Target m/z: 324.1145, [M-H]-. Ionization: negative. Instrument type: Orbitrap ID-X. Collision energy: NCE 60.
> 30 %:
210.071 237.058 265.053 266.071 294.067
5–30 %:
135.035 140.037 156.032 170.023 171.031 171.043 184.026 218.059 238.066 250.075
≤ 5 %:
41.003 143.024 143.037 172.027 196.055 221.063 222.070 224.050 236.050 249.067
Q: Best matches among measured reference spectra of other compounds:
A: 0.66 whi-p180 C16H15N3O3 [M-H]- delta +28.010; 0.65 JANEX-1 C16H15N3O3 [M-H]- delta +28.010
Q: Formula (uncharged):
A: C18H16FN3O2
Q: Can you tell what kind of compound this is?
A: Anisoles
Q: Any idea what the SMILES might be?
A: c12cc(OC)c(OC)cc1-c1[nH]nc(Nc3cccc(F)c3)c1C2
